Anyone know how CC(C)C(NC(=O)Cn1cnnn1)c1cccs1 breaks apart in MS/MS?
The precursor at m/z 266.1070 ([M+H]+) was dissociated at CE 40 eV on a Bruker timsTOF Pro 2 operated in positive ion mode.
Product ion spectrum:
dominant (>30%) at m/z 97.011 [C5H5S+].
intermediate (5-30%) at m/z 139.056 [C8H11S+]; 111.024.
minor (<5%) at m/z 139.060; 106.077; 111.028; 105.068; 85.012 [C4H5S+]; 106.074; 79.054; 99.022.
Ion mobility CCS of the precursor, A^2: 166.4
